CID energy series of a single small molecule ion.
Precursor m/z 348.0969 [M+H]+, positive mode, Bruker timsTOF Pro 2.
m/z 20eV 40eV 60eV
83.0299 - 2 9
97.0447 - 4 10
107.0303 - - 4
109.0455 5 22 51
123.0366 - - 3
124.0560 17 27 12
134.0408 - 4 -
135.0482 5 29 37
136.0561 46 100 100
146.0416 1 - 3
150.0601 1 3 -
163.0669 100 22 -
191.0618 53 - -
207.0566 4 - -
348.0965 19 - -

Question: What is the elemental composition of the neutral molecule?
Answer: C14H13F4N3O3
Question: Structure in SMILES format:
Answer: C(C(=O)N(C)CC(F)(F)F)n1c(Cc2ccc(F)cc2)noc1=O
